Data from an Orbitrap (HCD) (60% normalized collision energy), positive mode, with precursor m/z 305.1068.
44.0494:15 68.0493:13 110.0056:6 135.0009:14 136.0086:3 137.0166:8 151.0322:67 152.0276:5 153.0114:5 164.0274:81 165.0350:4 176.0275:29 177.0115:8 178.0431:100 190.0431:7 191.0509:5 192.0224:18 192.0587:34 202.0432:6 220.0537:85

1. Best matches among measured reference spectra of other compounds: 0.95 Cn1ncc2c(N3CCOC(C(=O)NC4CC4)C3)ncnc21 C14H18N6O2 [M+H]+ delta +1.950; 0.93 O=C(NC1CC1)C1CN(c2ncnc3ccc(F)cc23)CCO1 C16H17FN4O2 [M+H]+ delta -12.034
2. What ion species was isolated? [M+H]+
3. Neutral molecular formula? C14H16N4O2S
4. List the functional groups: amide; morpholine; thiophene; pyrimidine
5. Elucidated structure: O=C(NC1CC1)C1CN(c2ncnc3sccc23)CCO1
